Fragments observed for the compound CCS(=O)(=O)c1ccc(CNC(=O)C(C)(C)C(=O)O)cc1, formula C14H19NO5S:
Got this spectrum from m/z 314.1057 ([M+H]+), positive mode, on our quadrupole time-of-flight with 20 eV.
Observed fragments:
strong (>30%): 240.105 [C12H18NO2S+] 268.101 [C13H18NO3S+]
medium (5-30%): 183.048 [C9H11O2S+] 107.050 296.096 [C14H18NO4S+] 200.075 [C9H14NO2S+]
CCS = 181.4
